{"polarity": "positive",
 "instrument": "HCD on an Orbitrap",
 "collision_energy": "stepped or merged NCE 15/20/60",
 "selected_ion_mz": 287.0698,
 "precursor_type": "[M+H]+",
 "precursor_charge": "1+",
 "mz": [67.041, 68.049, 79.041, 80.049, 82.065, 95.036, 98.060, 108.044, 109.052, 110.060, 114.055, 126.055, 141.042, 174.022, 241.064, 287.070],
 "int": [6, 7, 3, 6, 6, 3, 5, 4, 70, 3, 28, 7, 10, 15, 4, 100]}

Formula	C11H14N2O5S
Groups	carboxylic acid, methoxy, sulfonamide, pyridine
Smiles	c1(S(=O)(=O)N(CC=C)CC(=O)O)cncc(OC)c1
